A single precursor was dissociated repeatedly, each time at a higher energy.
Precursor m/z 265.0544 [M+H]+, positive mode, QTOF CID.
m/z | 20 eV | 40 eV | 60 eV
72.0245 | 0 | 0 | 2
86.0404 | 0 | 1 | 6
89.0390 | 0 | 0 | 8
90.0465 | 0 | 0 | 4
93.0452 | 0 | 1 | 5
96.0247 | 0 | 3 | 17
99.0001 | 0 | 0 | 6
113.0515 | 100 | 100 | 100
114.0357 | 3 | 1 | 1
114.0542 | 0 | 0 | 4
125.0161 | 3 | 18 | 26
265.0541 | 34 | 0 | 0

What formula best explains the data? C13H10ClFN2O
Proposed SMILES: O=C(Cc1cccc(Cl)c1)Nc1ccncc1F
